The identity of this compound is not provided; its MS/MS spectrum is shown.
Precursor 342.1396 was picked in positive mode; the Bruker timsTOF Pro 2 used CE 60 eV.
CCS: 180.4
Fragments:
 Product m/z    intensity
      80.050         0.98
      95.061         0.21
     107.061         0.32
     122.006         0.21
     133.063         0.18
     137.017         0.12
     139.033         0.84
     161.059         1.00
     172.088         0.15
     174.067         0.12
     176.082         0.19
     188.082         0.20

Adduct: [M+H]+
Formula: C17H19N5OS
Groups: methoxy, aniline nitrogen, thioether, benzene ring, pyridine
Smiles: CCn1c(SCc2cccc(N)n2)nnc1-c1ccccc1OC
